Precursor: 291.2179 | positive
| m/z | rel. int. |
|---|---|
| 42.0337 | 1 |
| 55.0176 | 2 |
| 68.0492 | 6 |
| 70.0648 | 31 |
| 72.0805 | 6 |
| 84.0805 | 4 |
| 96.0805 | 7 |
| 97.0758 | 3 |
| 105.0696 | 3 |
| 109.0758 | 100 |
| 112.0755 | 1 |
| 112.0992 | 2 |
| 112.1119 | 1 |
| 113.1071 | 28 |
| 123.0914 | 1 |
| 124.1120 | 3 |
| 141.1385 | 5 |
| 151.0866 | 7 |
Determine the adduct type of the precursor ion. [M+H]+
State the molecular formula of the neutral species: C16H26N4O
Assign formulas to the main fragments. 151.0866 C8H11N2O+, 113.1071 C6H13N2+, 109.0758 C6H9N2+, 96.0805 C6H10N+, 70.0648 C4H8N+
Is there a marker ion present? 70.0648 = pyrrolinium (proline/pyrrolidine immonium)
How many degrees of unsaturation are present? 6
Can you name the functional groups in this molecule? amide, tertiary amine, pyrrolidine, pyrazole
Structural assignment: Cc1n[nH]c(C)c1CCC(=O)N1CCC(N2CCCC2)C1
MS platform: Orbitrap ID-X
Energy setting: 60% (normalized)
